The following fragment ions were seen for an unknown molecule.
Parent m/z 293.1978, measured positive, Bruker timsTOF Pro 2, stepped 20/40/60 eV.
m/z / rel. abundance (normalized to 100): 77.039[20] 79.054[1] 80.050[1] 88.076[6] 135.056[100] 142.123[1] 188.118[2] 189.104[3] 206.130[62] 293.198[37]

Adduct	[M+H]+
Neutral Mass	292.1899
Precursor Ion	C15H25N4O2+
Fragments	206.130 C11H16N3O+; 135.056 C7H7N2O+; 88.076 C4H10NO+
Neutral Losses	C4H9NO (morpholine) to 206.130
Formula	C15H24N4O2
Rdbe	6
Groups	amide; tertiary amine; morpholine; pyrazole
Smiles	CC(C)(CNC(=O)c1cc(C2CC2)[nH]n1)N1CCOCC1
Name	5-cyclopropyl-N-[2-methyl-2-(morpholin-4-yl)propyl]-1H-pyrazole-3-carboxamide
